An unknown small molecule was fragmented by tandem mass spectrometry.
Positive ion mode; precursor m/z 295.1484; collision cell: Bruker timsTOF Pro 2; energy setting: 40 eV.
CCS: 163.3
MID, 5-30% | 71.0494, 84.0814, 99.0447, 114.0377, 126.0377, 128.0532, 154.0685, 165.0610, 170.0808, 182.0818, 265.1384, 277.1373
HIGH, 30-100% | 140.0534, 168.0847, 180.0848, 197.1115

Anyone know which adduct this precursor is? [M+H]+. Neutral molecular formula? C15H22N2O2S. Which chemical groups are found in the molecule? amide; piperidine; thiazole. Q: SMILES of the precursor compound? CCc1csc(C2CCCN(C(=O)C3CCOC3)C2)n1.
